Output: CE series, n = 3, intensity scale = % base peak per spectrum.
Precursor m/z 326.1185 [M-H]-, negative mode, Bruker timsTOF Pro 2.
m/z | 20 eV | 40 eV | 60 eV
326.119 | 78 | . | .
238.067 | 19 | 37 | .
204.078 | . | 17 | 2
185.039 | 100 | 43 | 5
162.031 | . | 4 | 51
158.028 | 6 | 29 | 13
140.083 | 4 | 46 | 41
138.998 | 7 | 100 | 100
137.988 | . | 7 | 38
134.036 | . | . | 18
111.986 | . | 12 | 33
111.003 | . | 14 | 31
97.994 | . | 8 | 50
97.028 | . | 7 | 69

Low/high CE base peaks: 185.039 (C7H9N2O2S-) / 138.998 (C5H3N2OS-).
{"fragments": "238.067 C10H12N3O2S-; 185.039 C7H9N2O2S-; 158.028 C6H8NO2S-; 138.998 C5H3N2OS-; 111.986 C4H2NOS-; 111.003 C4H3N2S-; 97.994 C3H2N2S-", "formula": "C14H21N3O4S", "smiles": "CCOC(=O)Cc1csc(NC(=O)C(NC(C)=O)C(C)C)n1"}
